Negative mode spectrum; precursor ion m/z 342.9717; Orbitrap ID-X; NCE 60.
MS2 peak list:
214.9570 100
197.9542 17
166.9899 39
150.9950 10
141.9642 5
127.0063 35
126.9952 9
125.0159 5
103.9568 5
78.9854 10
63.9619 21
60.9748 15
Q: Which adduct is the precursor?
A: [M-H]-
Q: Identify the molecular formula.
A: C13H10Cl2N2O3S
Q: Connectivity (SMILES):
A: O=C(CS(=O)(=O)c1ccc(Cl)cc1)Nc1ccc(Cl)cn1
